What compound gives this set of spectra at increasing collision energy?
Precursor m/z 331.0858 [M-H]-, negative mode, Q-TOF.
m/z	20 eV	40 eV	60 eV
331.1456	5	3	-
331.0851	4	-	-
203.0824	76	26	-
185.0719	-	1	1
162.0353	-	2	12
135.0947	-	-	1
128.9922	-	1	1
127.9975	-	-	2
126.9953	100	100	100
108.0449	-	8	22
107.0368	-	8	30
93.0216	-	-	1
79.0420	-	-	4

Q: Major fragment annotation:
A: 203.0824 C11H11N2O2-; 126.9953 C6H4ClO-; 108.0449 C6H6NO-
Q: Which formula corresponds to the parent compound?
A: C17H17ClN2O3
Q: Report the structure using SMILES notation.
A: c1[nH]c(C)cc(=O)c1C(=O)N1CCC(Oc2cccc(Cl)c2)C1
